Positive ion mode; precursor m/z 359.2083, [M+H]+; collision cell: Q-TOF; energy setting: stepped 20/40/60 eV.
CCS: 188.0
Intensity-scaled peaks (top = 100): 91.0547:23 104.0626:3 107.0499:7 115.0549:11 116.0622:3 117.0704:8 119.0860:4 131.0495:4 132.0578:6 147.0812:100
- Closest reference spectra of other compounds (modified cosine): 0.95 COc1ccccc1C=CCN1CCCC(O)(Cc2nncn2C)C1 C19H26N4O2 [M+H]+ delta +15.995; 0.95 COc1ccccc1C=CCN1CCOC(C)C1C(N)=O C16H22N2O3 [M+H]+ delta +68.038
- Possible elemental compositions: C19H26N4O3 (+1.5 ppm), C14H27ClN8O (+3.9 ppm), C19H29ClF2N2 (+6.4 ppm); 45 CHNOPSFCl formulas within 10 ppm
- Give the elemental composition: C19H26N4O3
- Annotated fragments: 147.0812 C10H11O+, 117.0704 C9H9+, 115.0549 C9H7+, 107.0499 C7H7O+, 91.0547 C7H7+
- SMILES: CCn1c(C2CC(OC)CN2CC=Cc2ccccc2OC)n[nH]c1=O
